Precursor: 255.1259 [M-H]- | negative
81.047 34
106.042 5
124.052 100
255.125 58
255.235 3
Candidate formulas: C11H17FN4O2 (-1.5 ppm), C14H16N4O (+3.0 ppm), C12H21N2O2P (-3.5 ppm), C7H13FN10 (+9.0 ppm); 14 CHNOPSFCl formulas within 10 ppm. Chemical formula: C14H16N4O. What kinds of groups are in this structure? amide; primary amine; benzene ring; imidazole. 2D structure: Cc1nc(C(=O)NC2Cc3ccccc3C2N)c[nH]1. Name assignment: N-[(1R,2R)-1-amino-2,3-dihydro-1H-inden-2-yl]-2-methyl-1H-imidazole-4-carboxamide. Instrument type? Bruker timsTOF Pro 2. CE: 20/40/60 eV combined. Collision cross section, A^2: 166.6.
